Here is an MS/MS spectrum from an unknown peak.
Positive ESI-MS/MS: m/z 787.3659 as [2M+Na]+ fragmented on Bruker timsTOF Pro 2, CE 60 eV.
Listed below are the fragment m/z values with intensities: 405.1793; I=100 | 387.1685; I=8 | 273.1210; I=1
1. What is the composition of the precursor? C44H52N4NaO8+
2. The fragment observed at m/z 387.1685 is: C22H24N2NaO3+
3. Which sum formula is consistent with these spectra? C22H26N2O4
4. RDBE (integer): 11
5. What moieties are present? amide; alcohol; methoxy; benzene ring
6. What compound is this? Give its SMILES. COc1ccccc1C(=O)NC(C(=O)NC1c2ccccc2CC1O)C(C)C
